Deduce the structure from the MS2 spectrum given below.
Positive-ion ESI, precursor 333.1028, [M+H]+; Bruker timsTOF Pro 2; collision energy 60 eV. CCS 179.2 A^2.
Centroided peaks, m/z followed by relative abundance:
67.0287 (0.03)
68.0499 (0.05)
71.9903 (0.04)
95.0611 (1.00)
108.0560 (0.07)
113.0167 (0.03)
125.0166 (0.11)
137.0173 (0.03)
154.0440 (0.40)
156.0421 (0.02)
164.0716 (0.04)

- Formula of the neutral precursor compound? C15H16N4O3S
- Translate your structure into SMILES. Cc1cc(N)nc(SCC(=O)Nc2ccc3c(c2)OCCO3)n1
